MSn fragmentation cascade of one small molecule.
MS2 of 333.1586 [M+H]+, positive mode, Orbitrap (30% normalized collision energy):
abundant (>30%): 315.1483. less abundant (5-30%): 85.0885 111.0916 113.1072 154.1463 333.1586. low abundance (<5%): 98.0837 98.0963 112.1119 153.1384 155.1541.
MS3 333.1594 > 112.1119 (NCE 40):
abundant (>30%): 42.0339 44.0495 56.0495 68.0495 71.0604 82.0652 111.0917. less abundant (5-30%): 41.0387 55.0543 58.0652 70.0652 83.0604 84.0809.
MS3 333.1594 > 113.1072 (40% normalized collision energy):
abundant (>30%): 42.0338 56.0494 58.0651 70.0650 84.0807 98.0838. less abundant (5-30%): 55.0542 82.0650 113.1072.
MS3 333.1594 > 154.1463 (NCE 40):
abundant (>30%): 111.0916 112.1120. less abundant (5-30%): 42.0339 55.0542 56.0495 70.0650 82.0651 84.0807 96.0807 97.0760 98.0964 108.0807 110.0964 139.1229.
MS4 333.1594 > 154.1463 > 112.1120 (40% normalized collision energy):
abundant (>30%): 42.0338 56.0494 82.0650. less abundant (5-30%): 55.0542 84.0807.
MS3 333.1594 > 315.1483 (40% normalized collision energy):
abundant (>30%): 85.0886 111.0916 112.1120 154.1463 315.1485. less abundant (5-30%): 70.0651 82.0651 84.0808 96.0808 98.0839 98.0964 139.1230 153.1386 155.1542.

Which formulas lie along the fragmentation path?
C13H25N4O4S+ -(C6H11N3O4S)-> C7H14N+
C13H25N4O4S+ -(C7H12N2O4S)-> C6H13N2+
C13H25N4O4S+ -(C4H7N2O4S)-> C9H18N2+ -(C2H4N)-> C7H14N+
C13H25N4O4S+ -(H2O)-> C13H23N4O3S+
formula: C13H24N4O4S
smiles: Cc1onc(N)c1S(=O)(=O)N1CCN(CC(C)(C)O)C(C)C1
